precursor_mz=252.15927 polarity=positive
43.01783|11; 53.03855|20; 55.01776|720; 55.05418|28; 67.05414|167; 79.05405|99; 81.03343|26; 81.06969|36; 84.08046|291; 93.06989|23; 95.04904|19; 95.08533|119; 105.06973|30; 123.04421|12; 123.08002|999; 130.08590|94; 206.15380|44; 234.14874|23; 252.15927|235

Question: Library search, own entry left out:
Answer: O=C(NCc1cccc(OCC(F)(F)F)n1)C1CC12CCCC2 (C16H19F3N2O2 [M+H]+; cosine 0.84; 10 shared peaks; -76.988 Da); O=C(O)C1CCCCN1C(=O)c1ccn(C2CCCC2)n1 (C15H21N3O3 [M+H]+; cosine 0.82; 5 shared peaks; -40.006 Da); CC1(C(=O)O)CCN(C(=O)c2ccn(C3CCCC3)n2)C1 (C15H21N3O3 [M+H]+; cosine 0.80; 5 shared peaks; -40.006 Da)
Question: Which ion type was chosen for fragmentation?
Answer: [M+H]+
Question: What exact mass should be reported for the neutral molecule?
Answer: 251.1521
Question: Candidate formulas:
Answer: C14H21NO3 (-0.6 ppm), C7H21N7OS (-3.3 ppm), C8H22N5O2P (+3.5 ppm); 5 CHNOPSFCl formulas within 5 ppm
Question: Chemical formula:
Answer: C14H21NO3
Question: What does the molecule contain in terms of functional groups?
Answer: carboxylic acid, amide
Question: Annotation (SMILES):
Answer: C1CCC(NC(=O)C2CC23CCCC3)(C(=O)O)C1
Question: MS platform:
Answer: Orbitrap ID-X
Question: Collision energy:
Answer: NCE 15/20/60 merged
